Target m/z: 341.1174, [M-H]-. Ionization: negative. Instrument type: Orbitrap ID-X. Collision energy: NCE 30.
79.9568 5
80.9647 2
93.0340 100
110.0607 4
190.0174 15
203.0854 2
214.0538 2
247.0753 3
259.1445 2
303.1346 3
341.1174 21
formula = C15H22N2O5S
fragments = 247.0753 C9H15N2O4S-, 190.0174 C6H8NO4S-, 110.0607 C6H8NO-, 93.0340 C6H5O-, 79.9568 O3S-
groups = carboxylic acid; sulfonamide; benzene ring; piperidine
smiles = CN(CCOc1ccccc1)S(=O)(=O)N1CCC(C(=O)O)CC1
